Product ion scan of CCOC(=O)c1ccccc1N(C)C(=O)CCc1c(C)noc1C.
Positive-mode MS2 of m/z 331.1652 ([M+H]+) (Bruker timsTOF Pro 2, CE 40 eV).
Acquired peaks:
large (above 30% of base peak): 134.0607, 110.0604 | medium (5-30%): 68.0495, 106.0655, 116.0500 | small (below 5%): 91.0544
CCS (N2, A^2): 174.4
